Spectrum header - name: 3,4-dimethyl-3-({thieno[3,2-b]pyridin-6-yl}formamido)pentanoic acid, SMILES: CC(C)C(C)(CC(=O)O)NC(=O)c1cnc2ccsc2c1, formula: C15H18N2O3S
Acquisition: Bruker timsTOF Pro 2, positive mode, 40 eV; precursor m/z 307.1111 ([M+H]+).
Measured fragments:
# low abundance (≤ 5 %)
162.002	307.112
# less abundant (5–30 %)
134.007	136.022	152.017	247.090
# abundant (> 30 %)
179.029
CCS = 173.8
